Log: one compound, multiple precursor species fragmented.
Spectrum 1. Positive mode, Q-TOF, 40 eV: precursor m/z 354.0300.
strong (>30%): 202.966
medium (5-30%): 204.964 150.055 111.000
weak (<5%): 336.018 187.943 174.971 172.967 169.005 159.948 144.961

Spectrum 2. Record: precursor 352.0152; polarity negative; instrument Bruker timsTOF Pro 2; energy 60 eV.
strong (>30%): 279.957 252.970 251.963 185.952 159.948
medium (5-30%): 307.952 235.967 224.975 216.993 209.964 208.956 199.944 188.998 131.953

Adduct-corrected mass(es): 353.0227 from 354.0300 as [M+H]+, 353.0225 from 352.0152 as [M-H]-.
FORMULA: C16H13Cl2NO4
FRAGMENTS: from the [M+H]+ precursor, 202.966 C8H5Cl2O2+; 150.055 C8H8NO2+; 111.000 C6H4Cl+
SMILES: N(C(=O)c1cc(Cl)c(OC)c(Cl)c1)c1ccc2c(c1)OCCO2
